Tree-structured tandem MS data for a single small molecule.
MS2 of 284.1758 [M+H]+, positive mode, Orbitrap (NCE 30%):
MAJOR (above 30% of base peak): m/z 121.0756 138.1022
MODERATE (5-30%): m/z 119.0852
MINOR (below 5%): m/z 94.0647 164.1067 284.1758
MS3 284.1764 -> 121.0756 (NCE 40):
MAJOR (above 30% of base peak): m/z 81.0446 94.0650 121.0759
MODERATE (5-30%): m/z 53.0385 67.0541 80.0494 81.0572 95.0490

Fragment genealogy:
C17H22N3O+ -(C10H13NO)-> C7H9N2+
Formula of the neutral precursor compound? C17H21N3O. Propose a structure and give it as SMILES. c12cn[nH]c1CCC(NC(=O)Cc1cccc(CC)c1)C2.
